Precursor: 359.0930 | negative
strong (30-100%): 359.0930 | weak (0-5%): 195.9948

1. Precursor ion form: [M-H]-
2. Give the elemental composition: C15H16N6O3S
3. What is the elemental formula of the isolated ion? C15H15N6O3S-
4. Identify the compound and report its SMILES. O=c1[nH]c2ccc(S(=O)(=O)N3CCN(c4cccnn4)CC3)cc2[nH]1
5. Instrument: Orbitrap ID-X
6. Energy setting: 20% (normalized)
